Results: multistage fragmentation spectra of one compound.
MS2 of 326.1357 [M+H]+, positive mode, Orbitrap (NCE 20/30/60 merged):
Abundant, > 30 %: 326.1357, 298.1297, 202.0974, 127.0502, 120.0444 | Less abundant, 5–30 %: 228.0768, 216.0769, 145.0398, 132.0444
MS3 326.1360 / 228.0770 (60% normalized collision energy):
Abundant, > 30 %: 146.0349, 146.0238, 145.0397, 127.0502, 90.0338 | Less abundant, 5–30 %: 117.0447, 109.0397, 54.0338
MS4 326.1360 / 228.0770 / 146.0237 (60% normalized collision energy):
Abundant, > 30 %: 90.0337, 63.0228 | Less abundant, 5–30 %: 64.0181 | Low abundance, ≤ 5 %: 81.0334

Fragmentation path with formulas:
C15H16N7O2+, minus C3H6N4 gives C12H10N3O2+, minus C4H6N2 gives C8H4NO2+
- Top-ranked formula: C15H15N7O2
- What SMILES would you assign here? Cn1ccnc1C(=O)c1ccc(NC(=O)CCn2cnnn2)cc1
